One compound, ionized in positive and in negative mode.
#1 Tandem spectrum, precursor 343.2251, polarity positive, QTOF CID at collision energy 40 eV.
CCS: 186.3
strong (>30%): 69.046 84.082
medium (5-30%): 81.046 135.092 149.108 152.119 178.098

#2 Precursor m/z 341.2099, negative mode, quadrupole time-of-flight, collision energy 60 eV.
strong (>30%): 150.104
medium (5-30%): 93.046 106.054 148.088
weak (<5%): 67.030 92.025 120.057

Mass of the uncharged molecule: 342.2178 from 343.2251 as [M+H]+; 342.2172 from 341.2099 as [M-H]-.
- Give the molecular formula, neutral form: C18H26N6O
- Note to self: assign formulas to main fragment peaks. from the [M-H]- precursor, 150.104 C8H12N3-; 148.088 C8H10N3-; 106.054 C6H6N2-; 93.046 C5H5N2-; 92.025 C4H2N3-
- 2D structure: O=C(NCc1ccn(C2CCCC2)n1)N1CCCCC1c1ncc[nH]1
